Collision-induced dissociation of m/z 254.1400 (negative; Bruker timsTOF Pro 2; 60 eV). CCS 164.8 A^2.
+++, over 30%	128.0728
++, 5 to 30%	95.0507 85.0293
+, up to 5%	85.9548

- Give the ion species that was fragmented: [M-H]-
- Exact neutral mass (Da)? 255.1471
- What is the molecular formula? C13H21NO4
- Structural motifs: carboxylic acid, amide, pyrrolidine
- Structure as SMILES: CC1(C(=O)O)CCN(C(=O)CC2CCCCO2)C1
